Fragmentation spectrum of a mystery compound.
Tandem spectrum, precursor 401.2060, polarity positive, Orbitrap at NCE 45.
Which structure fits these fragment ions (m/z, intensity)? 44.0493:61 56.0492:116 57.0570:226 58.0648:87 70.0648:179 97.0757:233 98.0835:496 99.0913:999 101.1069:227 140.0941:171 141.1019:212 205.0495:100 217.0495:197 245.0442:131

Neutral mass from [M+H]+: 401.2060 - 1.0073 = 400.1987 Da.
Exam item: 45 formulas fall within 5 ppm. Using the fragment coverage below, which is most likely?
C17H29ClN6O3 -0.6 ppm, 100%
C13H27F3N8OS +1.7 ppm, 96%
C20H30F2N2O2S -2.2 ppm, 100%
C22H28N2O5 -2.7 ppm, 100%
C15H28N8O3S -4.5 ppm, 100%
Equal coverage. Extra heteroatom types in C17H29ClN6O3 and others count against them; C22H28N2O5 stands (-2.7 ppm, RDBE 10).
Fragment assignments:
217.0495 C12H9O4+, loss of C10H20N2O
141.1019 C7H13N2O+, loss of C15H16O4
101.1069 C5H13N2+, loss of C17H16O5
99.0913 C5H11N2+, loss of C17H18O5
98.0835 C5H10N2+, loss of C17H19O5
97.0757 C5H9N2+, loss of C17H20O5
57.0570 C3H7N+, loss of C19H22NO5
Cleaved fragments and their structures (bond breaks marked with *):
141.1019 *CC(=O)N1CCN(C)CC1
101.1069 *N1CCN(C)CC1
99.0913 *N1CCN(C)CC1
98.0835 *N1CCN(C)CC1
Best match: 4,8,8-trimethyl-5-[2-(4-methyl-1-piperazinyl)-2-oxoethoxy]-9,10-dihydro-2H,8H-pyrano[2,3-f]chromen-2-one (C22H28N2O5), SMILES Cc1cc(=O)oc2c3c(cc(OCC(=O)N4CCN(C)CC4)c12)OC(C)(C)CC3
